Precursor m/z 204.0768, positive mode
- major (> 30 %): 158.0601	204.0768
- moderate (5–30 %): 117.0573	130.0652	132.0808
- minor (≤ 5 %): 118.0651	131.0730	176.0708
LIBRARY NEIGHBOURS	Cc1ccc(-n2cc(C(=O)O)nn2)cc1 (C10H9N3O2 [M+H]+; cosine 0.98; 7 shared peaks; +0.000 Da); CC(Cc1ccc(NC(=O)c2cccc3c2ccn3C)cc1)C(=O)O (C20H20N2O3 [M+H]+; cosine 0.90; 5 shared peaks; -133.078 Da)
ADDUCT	[M+H]+
FORMULA	C10H9N3O2
SMILES	c1ccc(-n2cc(C(=O)O)nn2)cc1C
NAME	1-(3-methylphenyl)-1H-1,2,3-triazole-4-carboxylic acid
INSTRUMENT	Orbitrap ID-X
COLLISION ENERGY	NCE 15
